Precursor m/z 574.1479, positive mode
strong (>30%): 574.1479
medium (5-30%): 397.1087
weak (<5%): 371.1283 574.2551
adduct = [M+H]+
neutral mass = 573.1406
formula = C25H22F3N7O4S
smiles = CN(c1ccc(NC(=O)Nc2ccc(OC(F)(F)F)cc2)cc1)c1ccnc(Nc2cccc(S(N)(=O)=O)c2)n1
instrument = Orbitrap ID-X
collision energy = 20% (normalized)
